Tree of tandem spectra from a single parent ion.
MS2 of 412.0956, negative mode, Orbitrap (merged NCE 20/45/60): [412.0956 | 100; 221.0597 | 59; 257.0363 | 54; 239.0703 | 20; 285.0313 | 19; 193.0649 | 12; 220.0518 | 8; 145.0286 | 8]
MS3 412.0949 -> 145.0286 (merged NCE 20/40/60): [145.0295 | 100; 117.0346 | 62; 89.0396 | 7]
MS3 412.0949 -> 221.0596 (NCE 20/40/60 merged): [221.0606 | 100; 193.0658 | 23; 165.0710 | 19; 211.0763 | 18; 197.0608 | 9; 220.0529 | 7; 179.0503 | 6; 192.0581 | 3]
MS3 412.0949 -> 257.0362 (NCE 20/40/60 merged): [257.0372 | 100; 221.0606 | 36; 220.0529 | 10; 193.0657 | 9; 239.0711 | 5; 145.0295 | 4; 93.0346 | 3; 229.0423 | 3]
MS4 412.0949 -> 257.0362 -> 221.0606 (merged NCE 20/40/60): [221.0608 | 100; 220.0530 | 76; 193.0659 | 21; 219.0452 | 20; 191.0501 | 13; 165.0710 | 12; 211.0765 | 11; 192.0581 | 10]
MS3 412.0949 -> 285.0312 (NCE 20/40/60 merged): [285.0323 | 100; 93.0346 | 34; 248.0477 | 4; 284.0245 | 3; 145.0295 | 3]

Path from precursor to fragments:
C22H19ClNO5- -(C13H14ClNO3)-> C9H5O2-
C22H19ClNO5- -(C7H9NO3)-> C15H10ClO2- -(ClH)-> C15H9O2-
C22H19ClNO5- -(C6H9NO2)-> C16H10ClO3-
{"adduct": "[M-H]-", "formula": "C22H20ClNO5", "smiles": "O=C1C(=O)N(CC2CCCO2)C(c2ccc(O)cc2)C1=C(O)c1ccc(Cl)cc1"}
